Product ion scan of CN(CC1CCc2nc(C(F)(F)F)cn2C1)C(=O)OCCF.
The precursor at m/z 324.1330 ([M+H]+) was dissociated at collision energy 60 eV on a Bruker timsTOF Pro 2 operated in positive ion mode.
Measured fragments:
| m/z | rel. int. | ion |
|---|---|---|
| 183.0737 | 100 |  |
| 168.0500 | 89 |  |
| 149.0326 | 63 | C5H4F3N2+ |
| 187.0488 | 40 |  |
| 163.0672 | 35 |  |
| 189.0643 | 33 |  |
| 203.0796 | 33 | C9H10F3N2+ |
| 143.0422 | 29 |  |
| 132.0689 | 25 |  |
| 181.0580 | 20 |  |
| 155.0422 | 19 |  |
| 182.0652 | 18 | C9H8F2N2+ |
| 167.0420 | 18 | C8H5F2N2+ |
| 129.0265 | 14 |  |
| 92.0503 | 13 | C3H7FNO+ |
| 201.0642 | 12 |  |
| 102.0159 | 12 |  |
| 136.0560 | 11 | C8H7FN+ |
| 143.0610 | 10 |  |
| 84.0811 | 9 | C5H10N+ |
